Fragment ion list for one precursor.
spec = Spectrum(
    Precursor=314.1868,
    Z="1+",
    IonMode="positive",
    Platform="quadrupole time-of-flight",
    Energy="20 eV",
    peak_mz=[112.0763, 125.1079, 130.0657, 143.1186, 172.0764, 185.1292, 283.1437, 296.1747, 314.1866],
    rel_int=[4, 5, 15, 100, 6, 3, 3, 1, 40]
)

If [M+H]+ is correct, the neutral compound is 314.1868 - 1.0073 = 313.1795 Da.
Mass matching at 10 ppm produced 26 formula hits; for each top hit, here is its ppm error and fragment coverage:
C9H25FN7O2P +1.2 ppm, 86%
C18H23N3O2 +1.6 ppm, 97%
C8H21F2N9O2 +2.9 ppm, 95%
C8H24FN9OS -4.3 ppm, 91%
C11H20FN9O +6.5 ppm, 93%
C18H23N3O2 was retained as the molecular formula: +1.6 ppm, RDBE 9, best fragment agreement.
Can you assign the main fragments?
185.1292 C9H17N2O2+, loss of C9H7N
172.0764 C11H10NO+, loss of C7H14N2O
143.1186 C7H15N2O+, loss of C11H9NO
130.0657 C9H8N+, loss of C9H16N2O2; indolylmethyl (quinolinium)
125.1079 C7H13N2+, loss of C11H11NO2
112.0763 C6H10NO+, loss of C12H14N2O
Substructure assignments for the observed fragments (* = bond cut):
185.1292 *CC(=O)N1CCCC(C(=O)NC)C1
172.0764 *C(=O)CCc1c[nH]c2ccccc12
143.1186 *N1CCCC(C(=O)NC)C1
130.0657 *Cc1c[nH]c2ccccc12
Spectrum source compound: CNC(=O)C1CCCN(C(=O)CCc2c[nH]c3ccccc23)C1, C18H23N3O2.
